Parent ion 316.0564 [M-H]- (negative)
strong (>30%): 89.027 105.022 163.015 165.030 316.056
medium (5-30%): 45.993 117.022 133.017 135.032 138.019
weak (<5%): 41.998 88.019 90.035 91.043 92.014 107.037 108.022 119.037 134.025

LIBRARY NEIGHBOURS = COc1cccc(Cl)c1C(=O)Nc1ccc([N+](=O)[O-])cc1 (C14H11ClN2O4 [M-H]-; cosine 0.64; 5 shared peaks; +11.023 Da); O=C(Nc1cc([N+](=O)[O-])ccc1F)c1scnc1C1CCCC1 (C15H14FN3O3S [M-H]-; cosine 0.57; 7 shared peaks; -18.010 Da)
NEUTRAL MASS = 317.0648
FORMULA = C14H11N3O6
FRAGMENTS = 165.030 C7H5N2O3-, 163.015 C7H3N2O3-, 133.017 C7H3NO2-, 105.022 C6H3NO-, 89.027 C6H3N-
GROUPS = amide; phenol; nitro; benzene ring
SMILES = O=C(NN=Cc1ccc(O)c([N+](=O)[O-])c1)c1cc(O)cc(O)c1
NAME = Neuraminidase-IN-1
INSTRUMENT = Orbitrap ID-X, MSn scans merged into one pseudo-MS2
COLLISION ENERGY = NCE 20/30/40/60 merged
